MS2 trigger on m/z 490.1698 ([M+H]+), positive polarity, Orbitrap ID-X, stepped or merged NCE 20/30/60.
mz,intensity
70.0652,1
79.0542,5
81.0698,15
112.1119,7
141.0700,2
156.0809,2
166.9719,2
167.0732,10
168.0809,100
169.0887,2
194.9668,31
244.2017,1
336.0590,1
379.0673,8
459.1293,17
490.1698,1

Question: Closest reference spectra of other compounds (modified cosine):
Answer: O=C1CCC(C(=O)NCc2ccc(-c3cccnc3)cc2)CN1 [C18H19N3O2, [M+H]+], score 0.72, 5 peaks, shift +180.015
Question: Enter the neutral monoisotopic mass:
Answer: 489.1642
Question: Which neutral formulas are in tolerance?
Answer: C14H31ClF3N5O6S (-2.1 ppm), C16H29ClFN5O9 (-2.6 ppm), C13H28F4N5O8P (+2.8 ppm), C28H28ClN3OS (-3.3 ppm), C20H30Cl2FN7S (-3.9 ppm); 161 CHNOPSFCl formulas within 5 ppm
Question: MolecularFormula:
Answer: C28H28ClN3OS
Question: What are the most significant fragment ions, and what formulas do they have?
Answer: 459.1293 C27H24ClN2OS+; 194.9668 C9H4ClOS+; 168.0809 C12H10N+
Question: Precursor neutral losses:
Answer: CH5N (methylamine) to 459.1293
Question: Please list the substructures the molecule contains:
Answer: amide, secondary amine, benzene ring, pyridine, thiophene, aryl chloride
Question: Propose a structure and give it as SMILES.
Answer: CNC1CCC(N(Cc2cccc(-c3ccncc3)c2)C(=O)c2sc3ccccc3c2Cl)CC1
